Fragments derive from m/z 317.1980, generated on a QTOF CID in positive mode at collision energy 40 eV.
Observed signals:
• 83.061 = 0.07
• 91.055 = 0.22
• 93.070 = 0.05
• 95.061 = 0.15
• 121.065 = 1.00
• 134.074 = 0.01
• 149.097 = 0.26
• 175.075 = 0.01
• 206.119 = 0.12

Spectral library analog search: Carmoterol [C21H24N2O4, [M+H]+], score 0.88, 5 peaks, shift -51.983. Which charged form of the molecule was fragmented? [M+H]+. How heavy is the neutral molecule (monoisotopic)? 316.1899. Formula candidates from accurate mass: C17H24N4O2 (+2.5 ppm), C17H32OS2 (+4.0 ppm), C12H22F2N8 (-8.9 ppm); 18 CHNOPSFCl formulas within 10 ppm. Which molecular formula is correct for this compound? C17H24N4O2. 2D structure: COc1ccccc1CC(C)N(C)C(=O)NCc1cnn(C)c1.
